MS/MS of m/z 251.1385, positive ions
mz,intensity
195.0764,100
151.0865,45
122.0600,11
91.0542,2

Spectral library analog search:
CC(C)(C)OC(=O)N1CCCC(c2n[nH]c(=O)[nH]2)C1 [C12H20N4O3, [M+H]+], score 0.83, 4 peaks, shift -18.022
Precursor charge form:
[M+H]+
Formula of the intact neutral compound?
C13H18N2O3
Identify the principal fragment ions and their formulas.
195.0764 C9H11N2O3+; 151.0865 C8H11N2O+; 122.0600 C7H8NO+
Anyone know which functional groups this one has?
carbamate, pyridine
Best-matching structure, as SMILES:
CC(C)(C)OC(=O)N1CCc2[nH]c(=O)ccc2C1
Instrument:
Orbitrap ID-X
Collision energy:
NCE 30%
